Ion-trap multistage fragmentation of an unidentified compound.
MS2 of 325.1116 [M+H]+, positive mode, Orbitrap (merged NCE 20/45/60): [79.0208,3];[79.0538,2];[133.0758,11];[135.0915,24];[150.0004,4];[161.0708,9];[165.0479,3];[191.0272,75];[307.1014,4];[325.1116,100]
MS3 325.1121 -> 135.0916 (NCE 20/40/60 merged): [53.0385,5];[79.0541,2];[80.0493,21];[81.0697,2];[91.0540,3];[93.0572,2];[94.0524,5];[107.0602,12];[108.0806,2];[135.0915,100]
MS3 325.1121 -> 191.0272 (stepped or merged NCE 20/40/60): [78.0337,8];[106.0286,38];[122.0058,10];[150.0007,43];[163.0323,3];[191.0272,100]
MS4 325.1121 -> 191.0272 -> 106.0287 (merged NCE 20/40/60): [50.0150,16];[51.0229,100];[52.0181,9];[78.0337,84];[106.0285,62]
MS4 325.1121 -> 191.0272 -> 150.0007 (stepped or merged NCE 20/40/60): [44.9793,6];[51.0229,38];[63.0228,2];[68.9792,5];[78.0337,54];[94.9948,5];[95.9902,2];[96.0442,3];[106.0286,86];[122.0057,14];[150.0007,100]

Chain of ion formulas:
C17H17N4OS+ -(C9H6N2OS)-> C8H11N2+
C17H17N4OS+ -(C8H10N2)-> C9H7N2OS+ -(C2H3N)-> C7H4NOS+
Formula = C17H16N4OS
Smiles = Cc1nc2cc(NC(=O)c3ncnc4c3CCCC4)ccc2s1
